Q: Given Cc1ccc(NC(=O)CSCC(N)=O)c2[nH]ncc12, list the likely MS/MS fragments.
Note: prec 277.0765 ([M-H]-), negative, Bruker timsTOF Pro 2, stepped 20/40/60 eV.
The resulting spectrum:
96.0090: 4
129.9968: 3 C4H4NO2S-
145.0643: 6
146.0722: 100 C8H8N3-
172.0516: 6 C9H6N3O-
184.0515: 12
185.0590: 8
188.0827: 50 C10H10N3O-
218.0395: 8 C10H8N3OS-
243.0888: 2
277.0768: 3 C12H13N4O2S-
Collision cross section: 173.5
